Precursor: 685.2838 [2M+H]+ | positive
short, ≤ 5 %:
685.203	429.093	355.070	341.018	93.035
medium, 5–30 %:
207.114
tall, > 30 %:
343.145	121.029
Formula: C19H19FN2O3
Fragments: 343.145 C19H20FN2O3+
Groups: amide, phenol, benzene ring, piperazine, aryl fluoride
Smiles: O=C(Cc1ccccc1F)N1CCN(C(=O)c2cccc(O)c2)CC1
Name: 2-(2-fluorophenyl)-1-[4-(3-hydroxybenzoyl)piperazin-1-yl]ethan-1-one
Instrument: Bruker timsTOF Pro 2
Collision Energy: 20/40/60 eV combined
Ccs: 238.7
